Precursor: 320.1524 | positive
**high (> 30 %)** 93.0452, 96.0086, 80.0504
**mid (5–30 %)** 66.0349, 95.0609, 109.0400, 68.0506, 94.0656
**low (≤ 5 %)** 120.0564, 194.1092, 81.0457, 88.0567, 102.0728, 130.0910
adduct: [M+H]+
neutral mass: 319.1445
formula: C15H18FN5O2
fragments: 96.0086 C4H2NO2+, 95.0609 C5H7N2+, 93.0452 C5H5N2+
smiles: CN(CC1CC(F)CN1Cc1cncnc1)C(=O)c1ccon1
instrument: Bruker timsTOF Pro 2
collision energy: 60 eV
ccs: 168.1
